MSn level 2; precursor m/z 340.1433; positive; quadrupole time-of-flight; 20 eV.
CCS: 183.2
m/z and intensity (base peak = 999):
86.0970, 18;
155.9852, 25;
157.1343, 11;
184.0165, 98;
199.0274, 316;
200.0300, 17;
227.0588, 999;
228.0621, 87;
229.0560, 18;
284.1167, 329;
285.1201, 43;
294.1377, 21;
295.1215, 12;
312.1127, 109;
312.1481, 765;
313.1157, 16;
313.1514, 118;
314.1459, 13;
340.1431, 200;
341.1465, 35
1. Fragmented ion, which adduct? [M+H]+
2. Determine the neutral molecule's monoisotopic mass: 339.1350
3. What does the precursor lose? CO (carbon monoxide) to 312.1481, C2H4 (ethylene) to 312.1127
4. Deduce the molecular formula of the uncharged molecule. C16H22ClN3O3
5. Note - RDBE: 7
6. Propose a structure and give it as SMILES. CCOc1ncc(C(=O)N2CCNC(=O)C2CC(C)C)cc1Cl
7. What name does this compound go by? 4-(5-chloro-6-ethoxypyridine-3-carbonyl)-3-(2-methylpropyl)piperazin-2-one
